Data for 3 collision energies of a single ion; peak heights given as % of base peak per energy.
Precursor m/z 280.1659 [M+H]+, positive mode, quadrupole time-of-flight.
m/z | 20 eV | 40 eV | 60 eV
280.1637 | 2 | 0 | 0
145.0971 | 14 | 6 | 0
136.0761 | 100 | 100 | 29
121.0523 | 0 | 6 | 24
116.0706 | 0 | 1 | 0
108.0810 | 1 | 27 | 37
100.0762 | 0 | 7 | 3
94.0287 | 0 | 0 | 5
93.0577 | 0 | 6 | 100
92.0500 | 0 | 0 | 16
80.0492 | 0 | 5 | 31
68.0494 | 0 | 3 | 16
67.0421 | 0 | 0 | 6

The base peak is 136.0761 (C8H10NO+) when the collision energy is low and 93.0577 (C6H7N+) when it is high.
1. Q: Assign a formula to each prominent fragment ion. 145.0971 C6H13N2O2+, 136.0761 C8H10NO+, 121.0523 C7H7NO+, 108.0810 C7H10N+, 93.0577 C6H7N+, 92.0500 C6H6N+, 80.0492 C5H6N+, 68.0494 C4H6N+
2. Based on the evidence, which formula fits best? C14H21N3O3
3. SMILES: CC(C)c1[nH]ccc1C(=O)N1CCCC(O)(C(N)=O)C1
